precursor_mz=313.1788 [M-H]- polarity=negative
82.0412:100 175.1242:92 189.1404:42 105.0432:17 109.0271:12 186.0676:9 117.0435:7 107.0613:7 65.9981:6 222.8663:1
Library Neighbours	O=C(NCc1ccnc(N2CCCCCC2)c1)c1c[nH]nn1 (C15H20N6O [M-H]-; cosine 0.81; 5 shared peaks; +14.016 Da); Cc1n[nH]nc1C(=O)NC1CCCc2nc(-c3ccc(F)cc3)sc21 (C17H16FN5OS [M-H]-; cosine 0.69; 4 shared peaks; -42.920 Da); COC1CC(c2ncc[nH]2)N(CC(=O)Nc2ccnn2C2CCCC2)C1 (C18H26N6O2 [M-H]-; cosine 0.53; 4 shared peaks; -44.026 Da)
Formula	C16H22N6O
Rdbe	9
Name	N-{[2-(azepan-1-yl)pyridin-4-yl]methyl}-5-methyl-2H-1,2,3-triazole-4-carboxamide
Smiles	Cc1n[nH]nc1C(=O)NCc1ccnc(N2CCCCCC2)c1
Instrument	Bruker timsTOF Pro 2
Collision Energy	60 eV
Ccs	178.1
